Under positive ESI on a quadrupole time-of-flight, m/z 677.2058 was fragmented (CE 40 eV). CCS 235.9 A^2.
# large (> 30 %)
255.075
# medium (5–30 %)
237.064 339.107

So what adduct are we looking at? [2M+H]+. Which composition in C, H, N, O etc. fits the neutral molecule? C15H13F3N4O2. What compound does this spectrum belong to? 2-[(2R,4R)-4-hydroxy-2-(5-methyl-1,3,4-oxadiazol-2-yl)pyrrolidin-1-yl]-5-(trifluoromethyl)benzonitrile. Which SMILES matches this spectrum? Cc1nnc(C2CC(O)CN2c2ccc(C(F)(F)F)cc2C#N)o1.
